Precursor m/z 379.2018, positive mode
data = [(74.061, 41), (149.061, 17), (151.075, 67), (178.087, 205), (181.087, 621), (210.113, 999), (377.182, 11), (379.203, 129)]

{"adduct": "[M+H]+", "formula": "C23H26N2O3", "fragments": "210.113 C11H16NO3+, 181.087 C10H13O3+, 178.087 C10H12NO2+, 151.075 C9H11O2+", "rdbe": "12", "smiles": "COCOc1ccc(OC)cc1CN1CC=C(c2c[nH]c3ccccc23)CC1", "instrument": "Bruker timsTOF Pro 2", "collision_energy": "20 eV", "ccs": "193.2"}
